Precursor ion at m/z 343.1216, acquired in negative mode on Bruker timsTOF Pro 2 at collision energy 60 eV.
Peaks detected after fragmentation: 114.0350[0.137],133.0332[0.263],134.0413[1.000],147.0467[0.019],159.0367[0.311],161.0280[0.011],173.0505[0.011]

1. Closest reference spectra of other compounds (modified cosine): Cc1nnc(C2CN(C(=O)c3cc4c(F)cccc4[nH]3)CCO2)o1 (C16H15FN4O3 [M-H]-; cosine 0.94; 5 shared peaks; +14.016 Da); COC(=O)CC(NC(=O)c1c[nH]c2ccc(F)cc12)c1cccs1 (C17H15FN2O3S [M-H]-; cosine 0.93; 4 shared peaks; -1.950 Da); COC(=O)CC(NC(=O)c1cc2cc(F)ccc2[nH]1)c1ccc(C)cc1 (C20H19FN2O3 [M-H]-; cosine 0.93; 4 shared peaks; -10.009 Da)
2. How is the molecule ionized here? [M-H]-
3. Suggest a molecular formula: C17H17FN4O3
4. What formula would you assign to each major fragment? 159.0367 C9H4FN2-, 134.0413 C8H5FN-, 133.0332 C8H4FN-, 114.0350 C8H4N-
5. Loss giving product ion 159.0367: C8H12N2O3
6. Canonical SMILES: Cc1noc(C2CN(C(=O)c3cc4cc(F)ccc4[nH]3)CC(C)O2)n1
